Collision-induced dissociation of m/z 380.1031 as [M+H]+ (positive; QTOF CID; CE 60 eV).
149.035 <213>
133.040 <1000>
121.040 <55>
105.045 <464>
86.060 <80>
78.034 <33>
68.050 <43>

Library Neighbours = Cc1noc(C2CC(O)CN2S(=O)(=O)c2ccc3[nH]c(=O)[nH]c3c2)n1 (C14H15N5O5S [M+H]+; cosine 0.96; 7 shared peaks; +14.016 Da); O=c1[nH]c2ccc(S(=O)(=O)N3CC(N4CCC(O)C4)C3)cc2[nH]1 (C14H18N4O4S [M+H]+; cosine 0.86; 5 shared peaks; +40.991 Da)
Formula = C15H17N5O5S
Smiles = CCc1noc(C2CC(O)CN2S(=O)(=O)c2ccc3[nH]c(=O)[nH]c3c2)n1
